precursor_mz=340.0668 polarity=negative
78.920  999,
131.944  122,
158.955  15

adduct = [M-H]-
formula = C14H20BrN3O2
diagnostic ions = 78.920 = bromide
groups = carboxylic acid, tertiary amine, pyrrolidine, pyrazole, aryl bromide
smiles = Cn1ncc(Br)c1CN1CC2CCCCC2C1C(=O)O
instrument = Bruker timsTOF Pro 2
collision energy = 60 eV
ccs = 171.5
